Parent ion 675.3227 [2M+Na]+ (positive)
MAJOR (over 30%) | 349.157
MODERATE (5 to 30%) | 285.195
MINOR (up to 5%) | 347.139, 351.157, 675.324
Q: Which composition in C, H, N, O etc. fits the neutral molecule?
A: C16H26N2O3S
Q: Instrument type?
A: Bruker timsTOF Pro 2
Q: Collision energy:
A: stepped 20/40/60 eV
Q: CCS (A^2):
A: 259.0
